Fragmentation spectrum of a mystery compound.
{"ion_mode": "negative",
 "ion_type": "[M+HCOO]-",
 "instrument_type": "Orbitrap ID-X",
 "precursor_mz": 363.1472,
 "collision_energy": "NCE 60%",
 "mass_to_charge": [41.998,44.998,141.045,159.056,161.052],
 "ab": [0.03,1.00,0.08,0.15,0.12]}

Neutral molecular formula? C16H19FN4O2
Tentative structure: CC1(NC(=O)NCc2ccc(-n3ccnc3)c(F)c2)CCOC1
